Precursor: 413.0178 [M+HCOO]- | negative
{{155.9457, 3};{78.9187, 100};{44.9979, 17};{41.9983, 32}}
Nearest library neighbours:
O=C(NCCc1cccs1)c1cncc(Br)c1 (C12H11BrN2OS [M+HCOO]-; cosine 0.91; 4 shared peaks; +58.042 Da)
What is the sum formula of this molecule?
C15H17BrN2O2S
Elemental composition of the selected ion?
C16H18BrN2O4S-
Main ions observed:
78.9187 Br-; 41.9983 CNO-
Determine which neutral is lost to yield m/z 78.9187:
C16H18N2O4S
Diagnostic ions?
78.9187 = bromide, 41.9983 = cyanate
Can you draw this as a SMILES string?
O=C(NCCC(CCO)c1cccs1)c1cncc(Br)c1
MS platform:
Orbitrap ID-X
CE:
60% (normalized)
